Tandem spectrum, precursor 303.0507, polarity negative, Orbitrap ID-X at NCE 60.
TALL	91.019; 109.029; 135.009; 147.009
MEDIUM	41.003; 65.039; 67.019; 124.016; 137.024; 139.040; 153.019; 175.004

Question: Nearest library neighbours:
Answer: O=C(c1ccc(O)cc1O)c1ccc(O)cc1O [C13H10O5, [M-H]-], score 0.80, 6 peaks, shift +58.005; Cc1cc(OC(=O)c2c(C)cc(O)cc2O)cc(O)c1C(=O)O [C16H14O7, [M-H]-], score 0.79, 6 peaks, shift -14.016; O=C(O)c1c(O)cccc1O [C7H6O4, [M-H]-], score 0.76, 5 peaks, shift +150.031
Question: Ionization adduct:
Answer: [M-H]-
Question: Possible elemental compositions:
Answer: C11H16F4OS2 (+0.4 ppm), C15H12O7 (-1.1 ppm), C7H14ClFN4O6 (-2.0 ppm), C11H9ClN8O (-2.7 ppm); 37 CHNOPSFCl formulas within 5 ppm
Question: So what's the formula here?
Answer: C15H12O7
Question: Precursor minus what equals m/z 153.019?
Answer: C8H6O3
